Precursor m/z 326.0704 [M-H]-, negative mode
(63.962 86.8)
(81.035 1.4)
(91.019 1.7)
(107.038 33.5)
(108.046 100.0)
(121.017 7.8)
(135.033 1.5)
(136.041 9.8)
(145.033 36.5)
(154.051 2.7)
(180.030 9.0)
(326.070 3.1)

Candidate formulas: C10H13F4N5OS (-0.1 ppm), C14H17NO6S (+0.1 ppm), C17H14ClN3O2 (+0.7 ppm), C11H15F2NO8 (+3.4 ppm), C12H14ClF4N3O (+4.7 ppm); 34 CHNOPSFCl formulas within 5 ppm
Q: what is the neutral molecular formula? C14H17NO6S
Top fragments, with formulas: 145.033 C6H9O2S-; 136.041 C7H6NO2-; 108.046 C6H6NO-; 107.038 C6H5NO-; 63.962 O2S-
Count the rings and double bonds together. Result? 7
Contained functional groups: carboxylic acid; phenol; methoxy; aniline nitrogen; sulfonamide; benzene ring
Which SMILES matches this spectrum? C1CCC=C(S(=O)(=O)Nc2cc(C(=O)O)cc(OC)c2O)C1
Instrument: Orbitrap ID-X, MSn scans merged into one pseudo-MS2
Collision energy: NCE 20/30/40/60 merged
